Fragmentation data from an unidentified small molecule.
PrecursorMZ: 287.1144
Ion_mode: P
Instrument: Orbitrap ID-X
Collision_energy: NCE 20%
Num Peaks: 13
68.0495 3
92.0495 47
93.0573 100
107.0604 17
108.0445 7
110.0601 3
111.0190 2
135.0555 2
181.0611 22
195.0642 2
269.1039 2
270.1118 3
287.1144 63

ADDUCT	[M+H]+
FORMULA	C14H14N4O3
SMILES	c1ncccc1CONC(=O)c1cc(=O)[nH]c(C2CC2)n1
